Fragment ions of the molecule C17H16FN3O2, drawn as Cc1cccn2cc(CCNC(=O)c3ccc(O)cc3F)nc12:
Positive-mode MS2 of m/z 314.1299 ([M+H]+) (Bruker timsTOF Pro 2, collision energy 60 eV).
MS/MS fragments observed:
65.0387; 36
83.0295; 379
92.0498; 324
111.0246; 177
117.0578; 57
131.0608; 53
132.0720; 68
133.0757; 37
139.0196; 890
143.0609; 77
144.0683; 135
146.0838; 91
147.0920; 167
157.0765; 51
158.0841; 93
159.0921; 1000
CCS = 171.9
